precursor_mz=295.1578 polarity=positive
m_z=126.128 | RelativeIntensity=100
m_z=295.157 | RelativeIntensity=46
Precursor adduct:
[M+H]+
So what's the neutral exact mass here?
294.1499
Formula:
C16H23ClN2O
Assign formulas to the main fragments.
126.128 C8H16N+
Unsaturation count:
6
Any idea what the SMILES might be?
CC(C(=O)NCc1ccc(Cl)cc1)N1CCCCCC1
Instrument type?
Bruker timsTOF Pro 2
CE:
20 eV
Collision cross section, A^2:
174.5
